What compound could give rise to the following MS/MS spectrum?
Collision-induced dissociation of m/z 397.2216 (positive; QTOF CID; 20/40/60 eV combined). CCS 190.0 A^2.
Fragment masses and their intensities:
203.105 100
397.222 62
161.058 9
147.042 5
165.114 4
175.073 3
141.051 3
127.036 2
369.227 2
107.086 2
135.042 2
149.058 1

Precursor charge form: [M+H]+
What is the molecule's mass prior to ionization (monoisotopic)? 396.2137
Write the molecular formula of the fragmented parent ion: C20H28F3N4O+
Main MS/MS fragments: 203.105 C11H14F3+, 161.058 C8H8F3+, 147.042 C7H6F3+
Anyone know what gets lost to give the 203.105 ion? C9H14N4O
Chemical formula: C20H27F3N4O
Q: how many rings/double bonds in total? 8
Output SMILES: Cc1nc(C2CCCN(C(=O)C34CC5CC(C3)CC(C(F)(F)F)(C5)C4)C2)n[nH]1
